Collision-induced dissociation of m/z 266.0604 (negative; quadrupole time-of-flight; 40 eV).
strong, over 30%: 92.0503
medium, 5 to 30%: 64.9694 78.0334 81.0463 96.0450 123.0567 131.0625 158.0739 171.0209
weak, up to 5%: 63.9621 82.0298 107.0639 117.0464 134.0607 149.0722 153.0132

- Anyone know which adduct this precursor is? [M-H]-
- Neutral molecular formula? C11H13N3O3S
- Identify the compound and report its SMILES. c1cnccc1CNS(=O)(=O)c1c(C)noc1C
- Name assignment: 3,5-dimethyl-N-[(pyridin-4-yl)methyl]-1,2-oxazole-4-sulfonamide
